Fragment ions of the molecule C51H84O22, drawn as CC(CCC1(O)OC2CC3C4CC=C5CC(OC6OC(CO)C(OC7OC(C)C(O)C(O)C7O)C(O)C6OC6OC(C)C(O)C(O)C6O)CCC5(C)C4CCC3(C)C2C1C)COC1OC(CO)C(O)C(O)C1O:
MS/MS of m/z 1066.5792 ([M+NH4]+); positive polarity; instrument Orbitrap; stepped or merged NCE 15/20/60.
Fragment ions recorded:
69.070 15 "C5H9+" / 71.049 35 "C4H7O+" / 85.028 61 "C4H5O2+" / 91.054 16 / 115.075 13 / 129.054 46 "C6H9O3+" / 147.065 28 "C6H11O4+" / 147.117 18 / 157.101 27 / 167.107 35 / 239.091 16 "C12H15O5+" / 253.195 36 / 257.100 12 / 271.205 65 / 293.124 39 "C12H21O8+" / 309.118 19 / 397.310 26 / 415.321 100 / 869.489 19 "C45H73O16+" / 1031.541 38 "C51H83O21+"
